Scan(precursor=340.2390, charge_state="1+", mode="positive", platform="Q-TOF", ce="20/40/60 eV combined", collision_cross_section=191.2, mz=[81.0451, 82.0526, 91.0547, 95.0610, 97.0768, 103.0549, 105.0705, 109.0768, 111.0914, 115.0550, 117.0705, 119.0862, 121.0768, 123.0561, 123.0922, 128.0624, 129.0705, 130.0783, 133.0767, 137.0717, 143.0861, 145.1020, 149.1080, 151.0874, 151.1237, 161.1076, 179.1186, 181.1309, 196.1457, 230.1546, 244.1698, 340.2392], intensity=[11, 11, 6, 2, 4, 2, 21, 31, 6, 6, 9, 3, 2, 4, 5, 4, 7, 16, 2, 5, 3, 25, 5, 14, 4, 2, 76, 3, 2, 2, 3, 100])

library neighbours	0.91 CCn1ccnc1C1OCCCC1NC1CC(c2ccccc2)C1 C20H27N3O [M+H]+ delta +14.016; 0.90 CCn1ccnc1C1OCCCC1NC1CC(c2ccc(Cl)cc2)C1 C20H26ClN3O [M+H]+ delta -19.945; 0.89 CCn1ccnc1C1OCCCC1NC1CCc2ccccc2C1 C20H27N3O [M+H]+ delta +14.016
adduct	[M+H]+
formula	C21H29N3O
fragments	179.1186 C10H15N2O+; 145.1020 C11H13+; 130.0783 C10H10+; 109.0768 C6H9N2+; 105.0705 C8H9+
smiles	CCn1ccnc1C1OCCCC1NC1CC(c2cccc(C)c2)C1
